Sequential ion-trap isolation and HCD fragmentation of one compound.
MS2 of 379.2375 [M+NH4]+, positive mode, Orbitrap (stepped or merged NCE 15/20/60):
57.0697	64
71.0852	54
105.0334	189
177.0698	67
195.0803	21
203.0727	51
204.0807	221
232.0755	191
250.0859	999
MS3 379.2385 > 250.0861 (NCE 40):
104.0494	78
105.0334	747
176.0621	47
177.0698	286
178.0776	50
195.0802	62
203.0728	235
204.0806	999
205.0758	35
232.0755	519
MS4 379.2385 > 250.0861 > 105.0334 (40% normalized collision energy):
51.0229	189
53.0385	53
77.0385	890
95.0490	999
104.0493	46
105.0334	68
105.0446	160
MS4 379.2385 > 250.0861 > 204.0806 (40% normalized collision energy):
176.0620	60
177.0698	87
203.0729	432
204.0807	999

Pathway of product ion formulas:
C24H31N2O2+ -(C8H19N)-> C16H12NO2+ -(CH2O2)-> C15H10N+
FORMULA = C24H27NO2
CLASS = Benzenoids > Benzene and substituted derivatives > Diphenylmethanes
SMILES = CCCCC(CC)COC(=O)C(C#N)=C(c1ccccc1)c1ccccc1
NAME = Octocrylene
